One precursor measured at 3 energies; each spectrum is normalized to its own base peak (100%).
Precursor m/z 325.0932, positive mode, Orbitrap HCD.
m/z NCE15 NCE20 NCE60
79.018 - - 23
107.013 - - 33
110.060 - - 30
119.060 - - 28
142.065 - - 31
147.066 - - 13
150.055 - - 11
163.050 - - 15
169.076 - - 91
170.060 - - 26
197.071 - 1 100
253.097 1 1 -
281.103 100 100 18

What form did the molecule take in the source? [M+H]+. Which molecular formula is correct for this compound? C16H12N4O4. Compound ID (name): 1-(2,3-DIHYDRO-1,4-BENZODIOXIN-6-YL)-5-(PYRIDIN-2-YL)-1H-1,2,3-TRIAZOLE-4-CARBOXYLIC ACID. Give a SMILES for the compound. O=C(O)c1nnn(-c2ccc3c(c2)OCCO3)c1-c1ccccn1.
